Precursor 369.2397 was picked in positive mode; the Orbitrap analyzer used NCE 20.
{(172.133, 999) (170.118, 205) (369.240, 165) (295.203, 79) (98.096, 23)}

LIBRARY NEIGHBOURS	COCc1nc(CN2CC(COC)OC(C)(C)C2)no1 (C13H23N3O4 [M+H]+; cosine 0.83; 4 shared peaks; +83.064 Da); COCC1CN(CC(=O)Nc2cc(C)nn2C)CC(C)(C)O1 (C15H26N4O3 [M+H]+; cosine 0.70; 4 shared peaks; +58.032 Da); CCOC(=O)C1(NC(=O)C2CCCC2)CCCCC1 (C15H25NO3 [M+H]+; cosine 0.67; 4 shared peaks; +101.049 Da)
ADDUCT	[M+H]+
FORMULA	C19H32N2O5
FRAGMENTS	295.203 C16H27N2O3+, 172.133 C9H18NO2+, 170.118 C9H16NO2+
SMILES	CCCC(NC(C)C(=O)N1C(C(=O)O)CC2CCCCC21)C(=O)OCC
NAME	Perindopril
